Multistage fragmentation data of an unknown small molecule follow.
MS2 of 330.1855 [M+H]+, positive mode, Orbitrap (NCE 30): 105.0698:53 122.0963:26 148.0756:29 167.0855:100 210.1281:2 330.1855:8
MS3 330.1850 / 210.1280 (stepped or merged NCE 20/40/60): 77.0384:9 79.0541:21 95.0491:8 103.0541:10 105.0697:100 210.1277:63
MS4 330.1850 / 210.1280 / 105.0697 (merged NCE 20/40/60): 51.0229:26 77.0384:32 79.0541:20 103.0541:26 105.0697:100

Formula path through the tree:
C23H24NO+, minus C8H8O gives C15H16N+, minus C7H7N gives C8H9+
Question: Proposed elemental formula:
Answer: C23H23NO
Question: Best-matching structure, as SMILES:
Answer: O=C(CC(c1ccccc1)c1ccccc1)NCCc1ccccc1
